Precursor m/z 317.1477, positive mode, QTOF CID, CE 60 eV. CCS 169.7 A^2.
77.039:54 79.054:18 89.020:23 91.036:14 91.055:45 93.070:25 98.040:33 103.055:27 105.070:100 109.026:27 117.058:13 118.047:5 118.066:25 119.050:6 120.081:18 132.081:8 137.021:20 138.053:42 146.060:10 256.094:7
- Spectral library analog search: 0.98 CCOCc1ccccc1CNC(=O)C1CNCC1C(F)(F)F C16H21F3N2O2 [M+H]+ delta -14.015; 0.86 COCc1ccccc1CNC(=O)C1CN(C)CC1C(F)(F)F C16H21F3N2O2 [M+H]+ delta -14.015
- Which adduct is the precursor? [M+H]+
- Candidate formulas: C15H19F3N2O2 (+1.8 ppm), C10H20ClF3N6 (+4.5 ppm), C12H26ClFN2O2S (+5.3 ppm), C9H22ClFN6O3 (-6.9 ppm); 42 CHNOPSFCl formulas within 10 ppm
- Neutral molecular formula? C15H19F3N2O2
- Give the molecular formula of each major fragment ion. 138.053 C5H7F3N+; 105.070 C8H9+; 98.040 C5H5FN+; 91.055 C7H7+; 77.039 C6H5+
- Peaks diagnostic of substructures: 91.055 = benzyl/tropylium, 77.039 = phenyl
- Can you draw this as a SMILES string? COCc1ccccc1CNC(=O)C1CNCC1C(F)(F)F
